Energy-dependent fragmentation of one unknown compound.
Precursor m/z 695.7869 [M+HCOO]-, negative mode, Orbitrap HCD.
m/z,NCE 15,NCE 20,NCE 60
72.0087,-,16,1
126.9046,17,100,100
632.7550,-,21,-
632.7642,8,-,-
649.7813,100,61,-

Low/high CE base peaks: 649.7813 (C15H11I3NO4-) / 126.9046 (I-).
Assigned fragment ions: 649.7813 C15H11I3NO4-; 632.7550 C15H8I3O4-; 126.9046 I-; 72.0087 C2H2NO2-. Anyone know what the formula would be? C15H12I3NO4. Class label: Organic acids and derivatives > Carboxylic acids and derivatives > Amino acids, peptides, and analogues. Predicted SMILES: NC(Cc1cc(I)c(Oc2ccc(O)c(I)c2)c(I)c1)C(=O)O. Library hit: liothyronine. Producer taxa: Homo sapiens.
